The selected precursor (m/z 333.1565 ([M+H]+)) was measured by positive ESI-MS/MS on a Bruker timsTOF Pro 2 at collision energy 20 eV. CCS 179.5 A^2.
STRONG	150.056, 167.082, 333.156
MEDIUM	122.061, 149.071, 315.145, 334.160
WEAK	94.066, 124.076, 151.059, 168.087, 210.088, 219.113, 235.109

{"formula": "C16H20N4O4", "smiles": "Cc1nc(C2CC2)oc1C(=O)NC1COCC1Oc1cnn(C)c1"}
